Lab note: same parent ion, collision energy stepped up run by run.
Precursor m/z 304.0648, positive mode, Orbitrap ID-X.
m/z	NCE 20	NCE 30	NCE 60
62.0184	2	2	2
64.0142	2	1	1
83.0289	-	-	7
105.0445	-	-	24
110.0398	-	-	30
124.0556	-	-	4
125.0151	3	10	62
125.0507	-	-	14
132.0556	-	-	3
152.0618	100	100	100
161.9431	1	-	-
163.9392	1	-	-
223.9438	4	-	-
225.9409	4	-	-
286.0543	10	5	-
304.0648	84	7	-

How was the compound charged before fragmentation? [M+H]+
Product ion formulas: 152.0618 C7H7FN3+, 125.0151 C7H6Cl+
Formula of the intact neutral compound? C15H11ClFN3O
Output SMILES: O=C(Cc1cccc(Cl)c1)Nc1n[nH]c2cccc(F)c12
Substance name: EDJ-MED-c8e7a002-13
